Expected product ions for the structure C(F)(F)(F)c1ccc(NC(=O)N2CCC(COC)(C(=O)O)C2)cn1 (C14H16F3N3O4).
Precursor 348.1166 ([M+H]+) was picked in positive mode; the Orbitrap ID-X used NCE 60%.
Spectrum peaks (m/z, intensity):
82.065 | 7% = C5H8N+; 83.049 | 6% = C5H7O+; 110.060 | 17% = C6H8NO+; 121.076 | 5%; 165.029 | 5% = C7H5N2O3+; 169.021 | 11% = C7H3F2N2O+; 187.031 | 100%; 189.027 | 33% = C7H4F3N2O+
